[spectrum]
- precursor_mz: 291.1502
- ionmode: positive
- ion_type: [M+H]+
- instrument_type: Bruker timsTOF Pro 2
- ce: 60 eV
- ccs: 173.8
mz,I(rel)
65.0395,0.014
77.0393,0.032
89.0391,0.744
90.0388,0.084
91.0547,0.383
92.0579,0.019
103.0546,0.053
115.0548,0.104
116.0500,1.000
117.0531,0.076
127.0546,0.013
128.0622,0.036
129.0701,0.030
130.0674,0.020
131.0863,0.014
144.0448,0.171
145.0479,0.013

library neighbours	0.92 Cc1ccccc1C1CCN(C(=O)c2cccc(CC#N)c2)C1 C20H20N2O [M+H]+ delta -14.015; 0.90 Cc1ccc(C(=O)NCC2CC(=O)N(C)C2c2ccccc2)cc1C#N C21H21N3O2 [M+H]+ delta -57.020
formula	C19H18N2O
fragments	144.0448 C9H6NO+; 128.0622 C10H8+; 116.0500 C8H6N+; 115.0548 C9H7+; 103.0546 C8H7+; 91.0547 C7H7+; 89.0391 C7H5+; 77.0393 C6H5+
diagnostic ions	91.0547 = benzyl/tropylium, 77.0393 = phenyl
name	2-methyl-3-(3-phenylpyrrolidine-1-carbonyl)benzonitrile
smiles	Cc1c(C#N)cccc1C(=O)N1CCC(c2ccccc2)C1
